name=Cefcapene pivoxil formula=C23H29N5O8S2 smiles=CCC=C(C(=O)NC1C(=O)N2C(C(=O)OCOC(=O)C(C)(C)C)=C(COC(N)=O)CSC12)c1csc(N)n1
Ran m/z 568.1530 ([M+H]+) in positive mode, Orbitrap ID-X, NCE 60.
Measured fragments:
strong, >30%: 57.0697 [C4H9+] 94.0649 [C6H8N+] 136.0214 [C7H6NS+] 153.0478 [C7H9N2S+] 180.0224 [C7H6N3OS+] 208.0537 [C9H10N3OS+]
medium, 5-30%: 95.0489 [C6H7O+] 111.0261 126.0370 163.0323 [C8H7N2S+] 181.0429 [C8H9N2OS+] 190.0431 [C9H8N3S+]
